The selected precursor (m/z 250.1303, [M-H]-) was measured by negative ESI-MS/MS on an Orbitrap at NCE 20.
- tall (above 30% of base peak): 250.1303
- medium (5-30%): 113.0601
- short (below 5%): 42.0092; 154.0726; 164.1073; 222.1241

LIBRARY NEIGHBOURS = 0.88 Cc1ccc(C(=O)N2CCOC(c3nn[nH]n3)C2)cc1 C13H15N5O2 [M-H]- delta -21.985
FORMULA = C11H17N5O2
FRAGMENTS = 164.1073 C10H14NO-; 113.0601 C6H9O2-
GROUPS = amide; morpholine
SMILES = CC1(C)CC1C(=O)N1CCOC(c2nn[nH]n2)C1
